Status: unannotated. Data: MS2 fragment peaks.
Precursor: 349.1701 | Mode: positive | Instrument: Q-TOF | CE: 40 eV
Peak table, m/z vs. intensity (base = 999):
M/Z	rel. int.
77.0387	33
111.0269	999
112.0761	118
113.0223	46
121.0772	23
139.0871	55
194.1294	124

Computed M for [M+H]+: 349.1701 - 1.0073 = 348.1628
Within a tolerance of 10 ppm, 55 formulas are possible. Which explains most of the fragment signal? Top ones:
C12H19F3N8O -1.6 ppm, 100%
C17H24N4O2S +2.4 ppm, 100%
C13H24N4O7 -4.8 ppm, 100%
C14H22F2N4O4 +5.5 ppm, 100%
C14H28N4O2S2 -7.3 ppm, 100%
Fragment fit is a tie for C17H24N4O2S and C13H24N4O7. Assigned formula C17H24N4O2S (+2.4 ppm, RDBE 8).
Assigned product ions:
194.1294 C10H16N3O+, loss of C7H9NOS
139.0871 C7H11N2O+, loss of C10H14N2OS
112.0761 C6H10NO+, loss of C11H15N3OS
111.0269 C6H7S+, loss of C11H18N4O2
The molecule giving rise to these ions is C(NC(=O)CN1CCOC(Cn2cc(C)cn2)C1)c1ccc(C)s1 (C17H24N4O2S).
Remember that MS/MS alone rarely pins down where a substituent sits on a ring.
